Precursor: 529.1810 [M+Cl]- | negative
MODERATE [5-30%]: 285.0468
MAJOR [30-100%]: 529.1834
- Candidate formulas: C26H32F2O7 (0.0 ppm), C21H30N6O8 (-1.8 ppm), C15H35ClN6O10 (+2.6 ppm), C20H37Cl2N6O2P (+4.7 ppm), C21H34F3N4O2PS (+4.8 ppm); 151 CHNOPSFCl formulas within 5 ppm
- Determine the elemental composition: C26H32F2O7
- Anyone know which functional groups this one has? ester, ketone, alcohol, steroid-type tetracycle
- Please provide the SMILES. CC(=O)OCC(=O)C12OC(C)(C)OC1CC1C3CC(F)C4=CC(=O)C=CC4(C)C3(F)C(O)CC12C
- Name: fluocinonide
- MS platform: Orbitrap ID-X
- Which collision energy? NCE 20/30/60 merged
